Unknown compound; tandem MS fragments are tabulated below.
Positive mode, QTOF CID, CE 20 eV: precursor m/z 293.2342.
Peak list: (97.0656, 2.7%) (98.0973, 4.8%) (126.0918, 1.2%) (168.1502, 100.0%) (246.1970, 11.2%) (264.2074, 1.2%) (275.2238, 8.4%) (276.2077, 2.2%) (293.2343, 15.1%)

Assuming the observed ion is [M+H]+, M is 293.2342 - 1.0073 = 292.2269 Da.
The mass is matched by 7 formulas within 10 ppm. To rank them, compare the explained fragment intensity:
C16H28N4O +2.1 ppm, 94%
C9H25FN10 +7.4 ppm, 76%
C15H32O5 +6.7 ppm, 0%
The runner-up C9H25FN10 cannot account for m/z 246.1970, which C16H28N4O explains as C15H24N3+.
C16H28N4O was retained as the molecular formula: +2.1 ppm, RDBE 5, best fragment agreement.
Main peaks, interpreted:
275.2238 C16H27N4+, loss of water (H2O)
246.1970 C15H24N3+, loss of CH5NO
168.1502 C9H18N3+, loss of C7H11NO
98.0973 C6H12N+, loss of C10H17N3O
Annotation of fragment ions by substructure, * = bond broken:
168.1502 *Nc1cnn(CCC(C)C)c1C
98.0973 *C1(CN)CCCC1
Taken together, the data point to Cc1c(NC(=O)C2(CN)CCCC2)cnn1CCC(C)C (C16H28N4O).
